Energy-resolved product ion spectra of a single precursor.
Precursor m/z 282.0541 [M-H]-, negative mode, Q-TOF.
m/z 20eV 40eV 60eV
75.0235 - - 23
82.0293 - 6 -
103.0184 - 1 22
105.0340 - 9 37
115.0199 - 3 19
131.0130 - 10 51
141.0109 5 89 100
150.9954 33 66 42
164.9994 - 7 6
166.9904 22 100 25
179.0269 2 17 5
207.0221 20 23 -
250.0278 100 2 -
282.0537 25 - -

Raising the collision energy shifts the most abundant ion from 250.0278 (C12H9ClNO3-) to 141.0109 (C7H6ClO-).
1. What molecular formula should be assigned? C13H14ClNO4
2. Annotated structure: O=C(Cc1cc(Cl)ccc1O)NC1(C(=O)OC)CC1
